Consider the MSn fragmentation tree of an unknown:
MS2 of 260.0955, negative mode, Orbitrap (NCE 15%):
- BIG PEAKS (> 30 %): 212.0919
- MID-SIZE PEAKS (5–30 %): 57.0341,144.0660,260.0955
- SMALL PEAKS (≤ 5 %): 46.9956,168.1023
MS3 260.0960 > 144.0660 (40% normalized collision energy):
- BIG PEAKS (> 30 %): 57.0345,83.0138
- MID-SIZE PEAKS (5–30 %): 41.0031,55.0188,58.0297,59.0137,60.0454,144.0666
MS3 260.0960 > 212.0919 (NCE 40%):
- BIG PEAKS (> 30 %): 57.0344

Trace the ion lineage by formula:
C11H18NO4S- -(C5H8OS)-> C6H10NO3-
C11H18NO4S- -(CH4S)-> C10H14NO4-
Q: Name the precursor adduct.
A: [M-H]-
Q: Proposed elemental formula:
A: C11H19NO4S
Q: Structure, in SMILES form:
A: CSCC(C)C(=O)N1CCOCC1CC(=O)O
